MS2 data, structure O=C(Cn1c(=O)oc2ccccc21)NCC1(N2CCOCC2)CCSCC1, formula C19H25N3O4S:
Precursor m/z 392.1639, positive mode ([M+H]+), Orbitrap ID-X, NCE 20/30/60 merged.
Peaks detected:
strong (>30%): 79.0539 88.0754 [C4H10NO+] 113.0417 [C6H9S+] 148.0390 [C8H6NO2+] 305.0957 [C15H17N2O3S+] 392.1639 [C19H26N3O4S+]
medium (5-30%): 70.0648 [C4H8N+] 85.0103 [C4H5S+] 95.0488 [C6H7O+]
weak (<5%): 105.0443 176.0343 [C9H6NO3+] 193.0607 [C9H9N2O3+]
